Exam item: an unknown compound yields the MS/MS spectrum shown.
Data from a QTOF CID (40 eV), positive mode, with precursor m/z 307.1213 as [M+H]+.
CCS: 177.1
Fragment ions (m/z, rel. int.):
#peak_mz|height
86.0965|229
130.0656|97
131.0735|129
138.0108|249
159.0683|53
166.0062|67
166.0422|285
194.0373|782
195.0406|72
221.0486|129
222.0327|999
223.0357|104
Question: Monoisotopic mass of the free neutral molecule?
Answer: 306.1135
Question: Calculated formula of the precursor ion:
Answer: C16H20ClN2O2+
Question: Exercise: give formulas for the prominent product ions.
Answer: 222.0327 C11H9ClNO2+, 221.0486 C11H10ClN2O+, 194.0373 C10H9ClNO+, 166.0422 C9H9ClN+, 138.0108 C7H5ClN+, 131.0735 C9H9N+, 130.0656 C9H8N+, 86.0965 C5H12N+
Question: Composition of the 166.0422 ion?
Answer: C9H9ClN+
Question: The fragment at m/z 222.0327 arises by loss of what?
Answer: C5H11N
Question: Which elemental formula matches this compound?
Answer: C16H19ClN2O2
Question: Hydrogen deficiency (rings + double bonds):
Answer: 8
Question: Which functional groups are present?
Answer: amide, lactam, benzene ring, aryl chloride
Question: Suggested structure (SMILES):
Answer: c1c(Cl)cccc1N1CCC(C(=O)NC2CC2(C)C)C1=O
